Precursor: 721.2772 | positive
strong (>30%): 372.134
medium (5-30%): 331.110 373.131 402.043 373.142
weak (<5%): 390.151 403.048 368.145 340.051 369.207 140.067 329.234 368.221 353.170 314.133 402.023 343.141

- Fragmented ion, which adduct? [2M+Na]+
- Enter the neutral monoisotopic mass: 349.1426
- Molecular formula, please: C20H19N3O3
- Instrument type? Bruker timsTOF Pro 2
- Collision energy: 40 eV
- Collision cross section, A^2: 263.1
